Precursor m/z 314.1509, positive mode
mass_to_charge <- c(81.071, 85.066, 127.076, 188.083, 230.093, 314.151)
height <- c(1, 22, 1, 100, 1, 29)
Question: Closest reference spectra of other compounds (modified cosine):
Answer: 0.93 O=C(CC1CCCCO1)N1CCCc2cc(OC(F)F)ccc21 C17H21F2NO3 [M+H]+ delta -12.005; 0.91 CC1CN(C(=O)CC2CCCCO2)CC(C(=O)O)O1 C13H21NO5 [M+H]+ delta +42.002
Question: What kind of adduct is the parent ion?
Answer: [M+H]+
Question: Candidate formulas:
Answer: C10H25ClN5O2P (+0.6 ppm), C10H19N9OS (+0.9 ppm), C17H19N3O3 (+3.1 ppm), C15H21F2N3S (+3.8 ppm), C12H25F2N3S2 (-6.9 ppm); 34 CHNOPSFCl formulas within 10 ppm
Question: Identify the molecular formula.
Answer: C17H19N3O3
Question: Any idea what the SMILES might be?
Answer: O=C(CC1CCCCO1)Nc1ncc(Oc2ccccc2)cn1
Question: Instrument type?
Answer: Bruker timsTOF Pro 2
Question: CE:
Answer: 20 eV
Question: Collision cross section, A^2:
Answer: 178.1
